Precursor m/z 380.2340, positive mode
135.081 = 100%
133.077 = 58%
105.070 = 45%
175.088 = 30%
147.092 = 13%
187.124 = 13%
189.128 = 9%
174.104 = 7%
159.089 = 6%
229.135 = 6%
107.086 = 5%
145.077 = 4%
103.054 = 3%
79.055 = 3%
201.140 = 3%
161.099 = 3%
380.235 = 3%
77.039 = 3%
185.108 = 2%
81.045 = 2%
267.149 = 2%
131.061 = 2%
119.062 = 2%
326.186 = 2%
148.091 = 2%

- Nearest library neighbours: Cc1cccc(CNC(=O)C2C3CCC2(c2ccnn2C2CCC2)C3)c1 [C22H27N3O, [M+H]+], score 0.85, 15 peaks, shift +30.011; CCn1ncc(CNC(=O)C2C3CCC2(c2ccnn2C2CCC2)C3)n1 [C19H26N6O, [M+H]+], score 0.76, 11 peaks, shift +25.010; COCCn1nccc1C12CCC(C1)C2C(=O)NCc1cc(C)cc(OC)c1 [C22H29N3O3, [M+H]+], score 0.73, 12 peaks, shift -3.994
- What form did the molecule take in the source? [M+H]+
- Formula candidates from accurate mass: C23H29N3O2 (+2.0 ppm), C15H34ClN7S (-4.7 ppm), C18H29F4N3O (+5.4 ppm); 36 CHNOPSFCl formulas within 10 ppm
- Which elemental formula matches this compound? C23H29N3O2
- Which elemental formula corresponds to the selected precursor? C23H30N3O2+
- Best-matching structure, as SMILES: COc1cccc(CNC(=O)C2C3CCC2(c2ccnn2C2CCC2)C3)c1C
- MS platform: Bruker timsTOF Pro 2
- Which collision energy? 40 eV
- CCS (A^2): 197.7
